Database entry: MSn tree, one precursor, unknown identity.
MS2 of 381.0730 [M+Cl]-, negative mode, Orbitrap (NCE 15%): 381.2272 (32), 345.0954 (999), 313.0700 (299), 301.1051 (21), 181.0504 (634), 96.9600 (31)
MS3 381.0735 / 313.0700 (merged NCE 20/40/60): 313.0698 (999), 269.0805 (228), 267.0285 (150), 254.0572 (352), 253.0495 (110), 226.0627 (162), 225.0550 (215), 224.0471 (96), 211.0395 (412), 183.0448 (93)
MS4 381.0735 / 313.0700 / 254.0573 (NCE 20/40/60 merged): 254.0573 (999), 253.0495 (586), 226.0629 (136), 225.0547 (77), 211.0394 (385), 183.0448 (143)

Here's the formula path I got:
C18H18ClO7-, minus CH5ClO gives C17H13O6-, minus C2H3O2 gives C15H10O4-
Q: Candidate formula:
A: C18H18O7
Q: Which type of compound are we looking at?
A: Benzene and substituted derivatives / Benzophenones
Q: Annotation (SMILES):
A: COC(=O)c1cc(O)cc(OC)c1C(=O)c1c(O)cc(C)cc1OC
Q: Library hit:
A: Monomethylsulochrin
